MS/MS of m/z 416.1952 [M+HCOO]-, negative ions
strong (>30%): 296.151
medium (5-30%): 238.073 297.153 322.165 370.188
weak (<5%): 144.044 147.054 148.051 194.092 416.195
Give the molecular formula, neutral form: C19H25N5O3. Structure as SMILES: OCC(CO)n1cnc2c(N(C)Cc3cccc(OC(C)C)c3)ncnc21. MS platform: Bruker timsTOF Pro 2. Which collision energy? stepped 20/40/60 eV. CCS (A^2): 200.6.
